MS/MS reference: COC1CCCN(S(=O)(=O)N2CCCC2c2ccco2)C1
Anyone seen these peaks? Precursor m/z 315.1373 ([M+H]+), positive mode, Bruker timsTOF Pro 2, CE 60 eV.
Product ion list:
77.038 <999> = C6H5+
91.054 <488> = C7H7+
103.054 <368> = C8H7+
84.080 <211> = C5H10N+
82.065 <197> = C5H8N+
79.054 <190> = C6H7+
81.033 <142> = C5H5O+
93.070 <121> = C7H9+
CCS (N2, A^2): 160.1
